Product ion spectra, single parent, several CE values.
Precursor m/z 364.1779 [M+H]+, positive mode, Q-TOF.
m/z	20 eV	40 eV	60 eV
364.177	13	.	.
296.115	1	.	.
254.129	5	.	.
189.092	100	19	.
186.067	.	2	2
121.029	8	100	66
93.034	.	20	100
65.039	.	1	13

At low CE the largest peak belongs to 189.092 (C12H13O2+); by high CE, 93.034 (C6H5O+) is largest.
- Which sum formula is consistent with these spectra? C20H21N5O2
- Structure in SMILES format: Cc1ccc(-n2nccc2NC(=O)c2cccc(OC3CCCC3)c2)nn1
